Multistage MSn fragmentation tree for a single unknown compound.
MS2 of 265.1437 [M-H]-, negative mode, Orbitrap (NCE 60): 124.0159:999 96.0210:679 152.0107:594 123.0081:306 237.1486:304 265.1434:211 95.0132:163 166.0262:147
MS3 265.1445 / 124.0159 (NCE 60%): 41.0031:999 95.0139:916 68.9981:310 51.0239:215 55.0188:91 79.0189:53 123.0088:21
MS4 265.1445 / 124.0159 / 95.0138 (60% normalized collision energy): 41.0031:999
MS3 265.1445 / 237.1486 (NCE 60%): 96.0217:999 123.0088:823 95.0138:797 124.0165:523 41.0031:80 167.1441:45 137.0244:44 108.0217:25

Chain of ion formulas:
C15H21O4-, minus C9H17O gives C6H4O3-, minus CHO gives C5H3O2-
C15H21O4-, minus CO gives C14H21O3-
Q: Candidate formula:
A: C15H22O4
Q: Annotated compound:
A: Homoembelin
Q: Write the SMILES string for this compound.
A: CCCCCCCCCC1=C(O)C(=O)C=C(O)C1=O
